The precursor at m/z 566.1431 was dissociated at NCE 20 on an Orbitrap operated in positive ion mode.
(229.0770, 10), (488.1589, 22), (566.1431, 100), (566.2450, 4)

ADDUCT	[M+H]+
NEUTRAL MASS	565.1355
FORMULA	C29H23N7O2S2
SMILES	O=C(c1ccccc1)c1ccc2nc(NC(=O)c3csc(C4CCN(c5ncnc6ccsc56)CC4)n3)[nH]c2c1
